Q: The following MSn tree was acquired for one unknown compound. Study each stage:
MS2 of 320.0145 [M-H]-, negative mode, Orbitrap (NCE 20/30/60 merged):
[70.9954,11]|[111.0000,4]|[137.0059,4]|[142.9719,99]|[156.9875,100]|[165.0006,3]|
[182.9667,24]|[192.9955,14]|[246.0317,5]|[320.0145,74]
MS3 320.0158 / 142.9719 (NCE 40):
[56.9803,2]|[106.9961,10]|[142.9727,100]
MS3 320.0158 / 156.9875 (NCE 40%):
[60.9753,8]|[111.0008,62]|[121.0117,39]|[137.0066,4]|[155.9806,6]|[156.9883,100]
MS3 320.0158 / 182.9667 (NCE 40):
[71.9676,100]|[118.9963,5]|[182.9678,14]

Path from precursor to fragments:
C15H11ClNO3S-, minus C9H7NO3 gives C6H4ClS-
C15H11ClNO3S-, minus C8H5NO3 gives C7H6ClS-
C15H11ClNO3S-, minus C7H7NO2 gives C8H4ClOS-
Formula	C15H12ClNO3S
Smiles	O=C(CSc1ccc(Cl)cc1)Nc1ccc2c(c1)OCO2
